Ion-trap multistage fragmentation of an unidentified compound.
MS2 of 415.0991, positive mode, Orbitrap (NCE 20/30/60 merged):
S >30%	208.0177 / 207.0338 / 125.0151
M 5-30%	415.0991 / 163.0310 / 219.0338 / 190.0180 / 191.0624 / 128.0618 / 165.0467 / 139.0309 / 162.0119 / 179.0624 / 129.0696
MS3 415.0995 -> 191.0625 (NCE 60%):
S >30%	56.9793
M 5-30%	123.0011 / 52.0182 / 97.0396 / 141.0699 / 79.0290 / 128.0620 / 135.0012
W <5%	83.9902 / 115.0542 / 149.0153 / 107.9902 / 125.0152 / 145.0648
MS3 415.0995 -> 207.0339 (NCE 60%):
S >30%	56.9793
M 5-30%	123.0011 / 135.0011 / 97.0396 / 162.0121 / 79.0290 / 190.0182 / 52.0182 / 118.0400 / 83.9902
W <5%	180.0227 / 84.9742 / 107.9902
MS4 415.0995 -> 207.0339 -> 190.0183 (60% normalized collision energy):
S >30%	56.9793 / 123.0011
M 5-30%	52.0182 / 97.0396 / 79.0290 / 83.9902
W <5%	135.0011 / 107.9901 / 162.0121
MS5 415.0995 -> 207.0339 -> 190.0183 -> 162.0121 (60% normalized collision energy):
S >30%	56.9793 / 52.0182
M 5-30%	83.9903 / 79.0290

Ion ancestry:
C20H20ClN4O2S+ -(C8H8N4O2S)-> C12H12Cl+
C20H20ClN4O2S+ -(C12H13ClO)-> C8H7N4OS+
Adduct	[M+H]+
Formula	C20H19ClN4O2S
Smiles	c1nccnc1-c1nc(C(=O)NCC2(c3cccc(Cl)c3)CCOCC2)cs1
